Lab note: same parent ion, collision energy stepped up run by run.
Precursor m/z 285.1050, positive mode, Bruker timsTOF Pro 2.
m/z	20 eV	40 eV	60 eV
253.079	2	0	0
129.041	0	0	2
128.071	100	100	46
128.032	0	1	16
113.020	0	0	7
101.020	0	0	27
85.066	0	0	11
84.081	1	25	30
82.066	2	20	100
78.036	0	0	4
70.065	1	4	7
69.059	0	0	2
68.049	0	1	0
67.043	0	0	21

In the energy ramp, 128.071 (C6H10NO2+) starts as the base peak and 82.066 (C5H8N+) ends as it.
{"adduct": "[M+H]+", "fragments": "128.071 C6H10NO2+, 128.032 C6H4F2N+, 85.066 C5H9O+, 84.081 C5H10N+, 82.066 C5H8N+, 67.043 C4H5N+", "formula": "C13H14F2N2O3", "smiles": "COC(=O)N1CCCC1C(=O)Nc1ccc(F)c(F)c1"}
